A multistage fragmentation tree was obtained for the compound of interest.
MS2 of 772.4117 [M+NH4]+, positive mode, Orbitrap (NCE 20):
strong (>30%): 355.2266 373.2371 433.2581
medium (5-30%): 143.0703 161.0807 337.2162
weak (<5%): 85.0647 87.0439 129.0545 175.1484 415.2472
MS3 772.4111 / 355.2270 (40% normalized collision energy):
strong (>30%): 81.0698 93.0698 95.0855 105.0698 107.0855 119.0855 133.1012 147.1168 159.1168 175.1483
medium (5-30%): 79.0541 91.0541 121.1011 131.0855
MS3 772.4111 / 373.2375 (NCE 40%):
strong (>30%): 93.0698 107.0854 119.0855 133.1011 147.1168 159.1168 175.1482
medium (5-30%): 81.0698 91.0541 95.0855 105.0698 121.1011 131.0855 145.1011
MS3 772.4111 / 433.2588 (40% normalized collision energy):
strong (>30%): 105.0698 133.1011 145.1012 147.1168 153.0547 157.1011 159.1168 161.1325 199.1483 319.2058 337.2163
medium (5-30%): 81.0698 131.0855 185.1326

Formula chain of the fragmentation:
C38H62NO15+, minus C15H31NO12 gives C23H31O3+
C38H62NO15+, minus C15H29NO11 gives C23H33O4+
C38H62NO15+, minus C13H25NO9 gives C25H37O6+
Formula: C38H58O15
Smiles: COC1C(O)C(C)OC(OC2C(CO)OC(OC3CC4CCC5C(CCC6(C)C(C7=CC(=O)OC7)CCC56O)C4(C)C(OC(C)=O)C3)C(O)C2O)C1O
